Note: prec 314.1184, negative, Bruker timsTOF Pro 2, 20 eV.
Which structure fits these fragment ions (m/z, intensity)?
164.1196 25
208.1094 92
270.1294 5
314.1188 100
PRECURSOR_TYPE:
[M-H]-
Anyone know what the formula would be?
C13H21N3O4S
Determine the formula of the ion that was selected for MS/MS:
C13H20N3O4S-
Can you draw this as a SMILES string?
CCCS(=O)(=O)N1CCCC(c2nc(C(=O)O)c(C)[nH]2)C1
